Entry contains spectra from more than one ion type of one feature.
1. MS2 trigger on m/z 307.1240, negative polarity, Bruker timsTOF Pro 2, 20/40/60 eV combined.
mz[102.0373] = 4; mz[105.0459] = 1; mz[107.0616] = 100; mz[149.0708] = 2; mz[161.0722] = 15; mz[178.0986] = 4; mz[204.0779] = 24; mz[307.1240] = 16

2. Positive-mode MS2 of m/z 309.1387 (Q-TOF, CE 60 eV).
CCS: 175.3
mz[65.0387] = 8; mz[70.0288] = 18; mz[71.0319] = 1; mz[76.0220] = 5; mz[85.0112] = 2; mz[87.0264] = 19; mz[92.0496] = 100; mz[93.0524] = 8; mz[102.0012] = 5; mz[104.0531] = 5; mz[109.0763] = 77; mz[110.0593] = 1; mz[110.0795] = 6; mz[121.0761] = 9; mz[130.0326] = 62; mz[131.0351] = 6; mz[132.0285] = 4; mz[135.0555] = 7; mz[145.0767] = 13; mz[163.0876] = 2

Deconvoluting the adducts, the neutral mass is 308.1313 from 307.1240 as [M-H]-; 308.1314 from 309.1387 as [M+H]+.
1. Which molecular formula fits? C14H20N4O2S
2. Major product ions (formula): from the [M+H]+ precursor, 130.0326 C5H8NOS+; 109.0763 C6H9N2+; 92.0496 C6H6N+; 87.0264 C4H7S+; 70.0288 C3H4NO+
3. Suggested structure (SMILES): Cc1ccc(NC(=O)CCNC(=O)N2CCSCC2)nc1
